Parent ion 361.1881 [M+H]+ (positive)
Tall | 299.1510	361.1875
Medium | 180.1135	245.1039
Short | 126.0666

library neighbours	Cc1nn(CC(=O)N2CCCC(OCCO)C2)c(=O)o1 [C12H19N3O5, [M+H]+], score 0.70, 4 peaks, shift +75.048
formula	C18H24N4O4
fragments	299.1510 C16H19N4O2+, 245.1039 C12H13N4O2+, 180.1135 C9H14N3O+
smiles	CC1NC(C(=O)N2CCC(OCCO)CC2)=NN(c2ccccc2)C1=O
instrument	Bruker timsTOF Pro 2
collision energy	20 eV
ccs	181.8
